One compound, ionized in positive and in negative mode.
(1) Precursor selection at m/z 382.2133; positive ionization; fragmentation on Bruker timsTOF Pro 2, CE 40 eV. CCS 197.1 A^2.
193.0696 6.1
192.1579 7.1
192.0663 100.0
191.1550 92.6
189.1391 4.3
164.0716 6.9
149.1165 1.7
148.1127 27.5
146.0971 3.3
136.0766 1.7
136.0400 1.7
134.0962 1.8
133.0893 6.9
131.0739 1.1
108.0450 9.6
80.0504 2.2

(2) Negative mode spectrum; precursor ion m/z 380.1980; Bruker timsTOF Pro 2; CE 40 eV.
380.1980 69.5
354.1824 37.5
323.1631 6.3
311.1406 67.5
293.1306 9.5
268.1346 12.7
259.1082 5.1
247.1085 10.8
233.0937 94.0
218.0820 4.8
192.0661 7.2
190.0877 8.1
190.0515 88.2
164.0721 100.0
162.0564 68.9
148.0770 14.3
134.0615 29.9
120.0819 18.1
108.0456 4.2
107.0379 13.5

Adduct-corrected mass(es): 381.2060 from 382.2133 as [M+H]+; 381.2053 from 380.1980 as [M-H]-.
- Suggest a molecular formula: C22H27N3O3
- Determine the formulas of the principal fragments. from the [M-H]- precursor, 354.1824 C20H24N3O3-, 233.0937 C12H13N2O3-, 190.0515 C10H8NO3-, 164.0721 C9H10NO2-, 162.0564 C9H8NO2-
- Structure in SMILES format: CCC(=O)Nc1ccc(O)c(C(=O)N2CCN(c3cccc(C)c3C)CC2)c1
